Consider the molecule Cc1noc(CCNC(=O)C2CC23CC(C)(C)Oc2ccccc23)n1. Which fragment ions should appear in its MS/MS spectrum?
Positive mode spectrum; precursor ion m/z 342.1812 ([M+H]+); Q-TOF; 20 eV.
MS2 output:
215.1075	100	C14H15O2+
342.1818	19	C19H24N3O3+
197.0969	17	C14H13O+
128.0826	9	C5H10N3O+
286.1194	9	C15H16N3O3+
159.0448	9	C10H7O2+
176.0714	9	C10H10NO2+
187.1127	8	C13H15O+
Ion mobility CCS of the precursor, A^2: 171.5
